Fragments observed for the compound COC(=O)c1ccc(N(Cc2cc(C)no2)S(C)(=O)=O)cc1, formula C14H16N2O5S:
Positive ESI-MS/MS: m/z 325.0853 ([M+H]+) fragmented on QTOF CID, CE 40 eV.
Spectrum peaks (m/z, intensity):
|mz|relative abundance (%)|ion|
|-----|-----|-----|
|132.045|100|C8H6NO+|
|96.045|36|C5H6NO+|
|163.064|35|C9H9NO2+|
|164.071|32|C9H10NO2+|
|186.080|23||
|84.046|9|C4H6NO+|
|162.056|9|C9H8NO2+|
|217.098|7|C12H13N2O2+|
|82.030|7|C4H4NO+|
|135.045|5|C8H7O2+|
|213.067|4|C12H9N2O2+|
|104.051|3|C7H6N+|
